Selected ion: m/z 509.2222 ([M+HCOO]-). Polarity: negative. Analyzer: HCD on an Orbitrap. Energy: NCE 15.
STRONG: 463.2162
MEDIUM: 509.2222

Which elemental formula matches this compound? C21H36O11
Based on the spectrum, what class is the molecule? Terpene glycosides
Suggested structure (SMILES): CC1(C)C2CC(OC3OC(COC4OCC(O)(CO)C4O)C(O)C(O)C3O)C1(C)CC2O
